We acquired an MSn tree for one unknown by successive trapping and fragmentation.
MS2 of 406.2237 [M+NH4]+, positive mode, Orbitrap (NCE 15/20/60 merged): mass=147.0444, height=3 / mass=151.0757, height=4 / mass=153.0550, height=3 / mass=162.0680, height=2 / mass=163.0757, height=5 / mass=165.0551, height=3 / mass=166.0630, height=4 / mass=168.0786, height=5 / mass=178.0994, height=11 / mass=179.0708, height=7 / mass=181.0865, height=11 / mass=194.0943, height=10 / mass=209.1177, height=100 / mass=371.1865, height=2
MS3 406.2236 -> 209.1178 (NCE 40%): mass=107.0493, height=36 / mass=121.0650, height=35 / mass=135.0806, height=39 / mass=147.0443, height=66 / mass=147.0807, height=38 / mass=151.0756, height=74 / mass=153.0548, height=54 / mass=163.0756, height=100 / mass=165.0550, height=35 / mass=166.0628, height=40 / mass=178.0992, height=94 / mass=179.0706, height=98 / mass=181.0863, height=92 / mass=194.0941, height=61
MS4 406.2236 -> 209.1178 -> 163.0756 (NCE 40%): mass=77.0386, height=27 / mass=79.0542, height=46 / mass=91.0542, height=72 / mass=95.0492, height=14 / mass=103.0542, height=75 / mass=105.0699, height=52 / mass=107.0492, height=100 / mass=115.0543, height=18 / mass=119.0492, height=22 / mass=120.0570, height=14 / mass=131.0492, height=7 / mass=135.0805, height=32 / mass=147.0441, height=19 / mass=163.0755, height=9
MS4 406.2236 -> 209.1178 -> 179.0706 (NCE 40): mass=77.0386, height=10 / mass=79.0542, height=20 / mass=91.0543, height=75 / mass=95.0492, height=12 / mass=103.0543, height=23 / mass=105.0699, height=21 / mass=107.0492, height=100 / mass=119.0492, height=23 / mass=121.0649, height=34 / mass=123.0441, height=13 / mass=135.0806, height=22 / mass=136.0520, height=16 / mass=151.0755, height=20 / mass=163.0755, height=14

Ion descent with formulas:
C22H32NO6+ -(C10H15NO3)-> C12H17O3+ -(C2H6O)-> C10H11O2+
C22H32NO6+ -(C10H15NO3)-> C12H17O3+ -(C2H6)-> C10H11O3+
Write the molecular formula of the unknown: C22H28O6
Name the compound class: Phenylpropanoids and polyketides / Cinnamyl alcohols
Enter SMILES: COc1cc(C=CCO)ccc1OC(C)Cc1cc(OC)c(OC)c(OC)c1
